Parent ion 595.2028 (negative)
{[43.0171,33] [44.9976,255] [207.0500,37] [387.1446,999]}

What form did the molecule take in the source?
[M+HCOO]-
Determine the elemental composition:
C27H34O12
Classification:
Lignan glycosides
NPClassifier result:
Shikimates and Phenylpropanoids / Lignans
Which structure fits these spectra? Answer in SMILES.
COc1ccc(CC2COC(=O)C2(O)Cc2ccc(OC3OC(CO)C(O)C(O)C3O)c(OC)c2)cc1OC
Name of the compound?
Tracheloside
Usual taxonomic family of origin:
Asteraceae
Instrument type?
Orbitrap ID-X
CE:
NCE 20%
